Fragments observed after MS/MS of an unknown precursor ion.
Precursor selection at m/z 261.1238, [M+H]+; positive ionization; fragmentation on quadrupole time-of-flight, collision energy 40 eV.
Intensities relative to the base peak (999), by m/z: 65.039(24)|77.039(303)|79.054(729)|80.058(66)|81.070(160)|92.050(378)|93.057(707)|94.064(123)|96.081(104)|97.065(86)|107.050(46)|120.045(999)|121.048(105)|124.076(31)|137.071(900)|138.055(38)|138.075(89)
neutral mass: 260.1161
precursor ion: C14H17N2O3+
fragments: 137.071 C7H9N2O+, 120.045 C7H6NO+, 96.081 C6H10N+, 93.057 C6H7N+, 92.050 C6H6N+, 81.070 C6H9+, 79.054 C6H7+, 77.039 C6H5+
formula: C14H16N2O3
rdbe: 8
groups: carboxylic acid; amide; pyridine
smiles: O=C(Cc1cccnc1)NC1CC(C(=O)O)C2CC12
